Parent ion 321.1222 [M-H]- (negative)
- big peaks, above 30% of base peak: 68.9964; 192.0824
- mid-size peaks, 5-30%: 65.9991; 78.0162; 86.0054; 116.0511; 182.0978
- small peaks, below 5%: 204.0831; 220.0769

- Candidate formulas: C12H23N2O6P (+0.3 ppm), C17H17F3N2O (+0.6 ppm), C16H28Cl2S (+1.9 ppm), C12H15FN8O2 (-2.2 ppm), C9H16F2N8O3 (-5.8 ppm); 50 CHNOPSFCl formulas within 10 ppm
- What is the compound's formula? C17H17F3N2O
- Annotate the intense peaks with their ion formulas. 220.0769 C15H10NO-; 182.0978 C13H12N-; 116.0511 C8H6N-; 86.0054 C3HFNO-; 78.0162 C2H2F2N-; 68.9964 CF3-; 65.9991 C3NO-
- Which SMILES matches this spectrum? O=C(CNc1ccccc1Cc1ccccc1)NCC(F)(F)F
- Instrument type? Bruker timsTOF Pro 2
- Which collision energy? 60 eV
- CCS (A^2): 173.8
